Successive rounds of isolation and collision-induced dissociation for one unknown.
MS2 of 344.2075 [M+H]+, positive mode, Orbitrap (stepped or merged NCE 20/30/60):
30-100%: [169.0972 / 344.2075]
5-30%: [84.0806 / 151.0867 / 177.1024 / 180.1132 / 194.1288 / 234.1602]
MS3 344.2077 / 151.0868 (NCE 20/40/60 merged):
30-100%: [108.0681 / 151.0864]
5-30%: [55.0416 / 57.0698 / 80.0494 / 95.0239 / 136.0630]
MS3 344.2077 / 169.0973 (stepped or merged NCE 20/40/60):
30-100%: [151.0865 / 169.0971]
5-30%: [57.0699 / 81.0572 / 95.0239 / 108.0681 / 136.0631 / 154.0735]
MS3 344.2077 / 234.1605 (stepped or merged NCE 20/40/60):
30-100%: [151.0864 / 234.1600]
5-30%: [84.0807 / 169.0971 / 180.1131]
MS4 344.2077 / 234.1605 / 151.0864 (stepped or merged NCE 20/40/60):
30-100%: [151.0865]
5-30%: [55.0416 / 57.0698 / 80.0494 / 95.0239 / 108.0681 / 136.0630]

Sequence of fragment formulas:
C18H26N5O2+, minus C10H15N3O gives C8H11N2O+
C18H26N5O2+, minus C5H6N2O gives C13H20N3O+, minus C5H9N gives C8H11N2O+
Q: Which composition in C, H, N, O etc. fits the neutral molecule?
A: C18H25N5O2
Q: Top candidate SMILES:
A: Cc1ccc(OCC2CCN(C(=O)c3cc(C(C)(C)C)[nH]n3)C2)nn1
